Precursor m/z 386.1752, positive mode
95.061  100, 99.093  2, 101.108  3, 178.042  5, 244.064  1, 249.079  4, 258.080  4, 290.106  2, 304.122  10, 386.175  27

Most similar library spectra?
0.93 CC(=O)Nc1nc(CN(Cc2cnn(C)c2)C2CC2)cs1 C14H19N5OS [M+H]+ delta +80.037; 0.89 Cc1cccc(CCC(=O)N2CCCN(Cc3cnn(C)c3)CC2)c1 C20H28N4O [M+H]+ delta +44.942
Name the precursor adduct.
[M+H]+
Identify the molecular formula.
C20H24ClN5O
Equivalents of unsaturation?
11
Resolved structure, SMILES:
C(c1cnn(C)c1)N1CCCN(C(=O)Cc2c[nH]c3ccc(Cl)cc23)CC1
MS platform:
Bruker timsTOF Pro 2
Energy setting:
20/40/60 eV combined
Collision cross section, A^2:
185.5
